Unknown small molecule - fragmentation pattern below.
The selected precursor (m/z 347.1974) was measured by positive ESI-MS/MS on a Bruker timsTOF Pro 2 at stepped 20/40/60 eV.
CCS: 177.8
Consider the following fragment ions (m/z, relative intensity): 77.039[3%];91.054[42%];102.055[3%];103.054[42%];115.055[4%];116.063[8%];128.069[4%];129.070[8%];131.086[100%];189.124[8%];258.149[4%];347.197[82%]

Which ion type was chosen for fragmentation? [M+H]+. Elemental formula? C19H26N2O4. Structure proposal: CN(CC(=O)O)CC1CN(C(=O)C2(c3ccccc3)CCC2)CCO1. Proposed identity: 2-[methyl({[4-(1-phenylcyclobutanecarbonyl)morpholin-2-yl]methyl})amino]acetic acid.
